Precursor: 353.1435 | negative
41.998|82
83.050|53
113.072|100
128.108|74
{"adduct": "[M-H]-", "formula": "C18H24ClFN2O2", "groups": "alcohol; urea; benzene ring; aryl fluoride; aryl chloride", "smiles": "c1(C2CC(NC(=O)N(C)CC3(O)CCCC3)C2)ccc(F)c(Cl)c1", "name": "3-[3-(3-chloro-4-fluorophenyl)cyclobutyl]-1-[(1-hydroxycyclopentyl)methyl]-1-methylurea", "instrument": "Orbitrap ID-X", "collision_energy": "60% (normalized)"}
